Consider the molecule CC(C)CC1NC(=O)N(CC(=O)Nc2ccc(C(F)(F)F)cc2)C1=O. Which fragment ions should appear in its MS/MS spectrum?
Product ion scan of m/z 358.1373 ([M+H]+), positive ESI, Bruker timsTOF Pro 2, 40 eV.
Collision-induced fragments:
{"msms": [[83.049, 2], [85.040, 29], [98.097, 14], [99.055, 4], [112.076, 4], [141.103, 100], [169.098, 4]]}
CCS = 188.9
